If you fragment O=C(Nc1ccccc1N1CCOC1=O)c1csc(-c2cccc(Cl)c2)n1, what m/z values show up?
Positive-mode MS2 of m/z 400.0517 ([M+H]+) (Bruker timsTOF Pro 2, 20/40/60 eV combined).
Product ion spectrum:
119.0608,6;
150.0109,8;
159.0141,7;
161.0716,27;
166.9723,2;
193.9833,30;
221.9784,100;
239.9886,7;
338.0523,19;
382.0416,9;
400.0524,33
Collision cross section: 187.5
